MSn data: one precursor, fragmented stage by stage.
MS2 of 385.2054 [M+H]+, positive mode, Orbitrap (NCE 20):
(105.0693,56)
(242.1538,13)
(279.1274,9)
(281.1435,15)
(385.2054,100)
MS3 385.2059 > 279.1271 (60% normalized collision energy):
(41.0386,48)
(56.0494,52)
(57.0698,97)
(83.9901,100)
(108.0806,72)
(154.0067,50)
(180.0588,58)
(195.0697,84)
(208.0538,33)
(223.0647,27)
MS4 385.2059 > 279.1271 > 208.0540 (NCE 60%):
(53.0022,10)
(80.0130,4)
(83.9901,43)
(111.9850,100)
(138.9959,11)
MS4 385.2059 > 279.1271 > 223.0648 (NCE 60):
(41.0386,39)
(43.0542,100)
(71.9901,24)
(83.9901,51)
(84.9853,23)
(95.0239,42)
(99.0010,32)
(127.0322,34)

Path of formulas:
C21H29N4OS+ -(C8H10)-> C13H19N4OS+ -(C4H9N)-> C9H10N3OS+
C21H29N4OS+ -(C8H10)-> C13H19N4OS+ -(C4H8)-> C9H11N4OS+
Identify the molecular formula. C21H28N4OS. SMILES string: Cc1ccc(CN(Cc2cc(=O)n3nc(C(C)C)sc3n2)CC(C)C)cc1.
